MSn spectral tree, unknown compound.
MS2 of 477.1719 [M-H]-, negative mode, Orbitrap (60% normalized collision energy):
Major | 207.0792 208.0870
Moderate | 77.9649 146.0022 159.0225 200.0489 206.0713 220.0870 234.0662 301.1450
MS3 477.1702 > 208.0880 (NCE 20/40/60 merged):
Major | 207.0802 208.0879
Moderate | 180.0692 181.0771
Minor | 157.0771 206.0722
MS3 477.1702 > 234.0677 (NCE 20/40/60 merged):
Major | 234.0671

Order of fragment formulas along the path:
C24H25N6O3S- -(C11H15N3O3S)-> C13H10N3-
C24H25N6O3S- -(C10H17N3O2S)-> C14H8N3O-
Deduce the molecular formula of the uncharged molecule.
C24H26N6O3S
Can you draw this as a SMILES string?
CCn1cnc(S(=O)(=O)N2CCCC(C(=O)Nc3ccc(-c4nc5ccccc5[nH]4)cc3)C2)c1
State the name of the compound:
N-[4-(1H-1,3-BENZODIAZOL-2-YL)PHENYL]-1-[(1-ETHYL-1H-IMIDAZOL-4-YL)SULFONYL]PIPERIDINE-3-CARBOXAMIDE
